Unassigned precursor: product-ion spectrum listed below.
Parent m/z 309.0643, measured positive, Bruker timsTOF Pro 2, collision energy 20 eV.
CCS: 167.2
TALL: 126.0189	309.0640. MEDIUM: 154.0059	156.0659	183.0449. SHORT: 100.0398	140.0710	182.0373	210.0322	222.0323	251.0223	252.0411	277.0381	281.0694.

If [M+H]+ is correct, the neutral compound is 309.0643 - 1.0073 = 308.0570 Da.
Accurate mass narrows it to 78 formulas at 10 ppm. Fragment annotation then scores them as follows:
C9H10F2N4O6 +0.6 ppm, 100%
C14H13ClN2O4 +2.1 ppm, 100%
C13H13N2O5P +2.6 ppm, 100%
C12H9FN4O5 +4.3 ppm, 100%
Coverage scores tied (C14H13ClN2O4, C9H10F2N4O6); formula set to C14H13ClN2O4 (+2.1 ppm, RDBE 9).
Consistent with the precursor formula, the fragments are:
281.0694 C13H14ClN2O3+, loss of carbon monoxide (CO)
251.0223 C11H8ClN2O3+, loss of C3H6O
182.0373 C9H9ClNO+, loss of C5H5NO3
154.0059 C7H5ClNO+, loss of C7H9NO3
126.0189 C5H4NO3+, loss of C9H10ClNO
100.0398 C4H6NO2+, loss of C10H8ClNO2
Pretty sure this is 8-chloro-4-(3-methoxy-1,2-oxazole-5-carbonyl)-2-methyl-3,4-dihydro-2H-1,4-benzoxazine, C14H13ClN2O4, SMILES COc1cc(C(=O)N2CC(C)Oc3c(Cl)cccc32)on1.
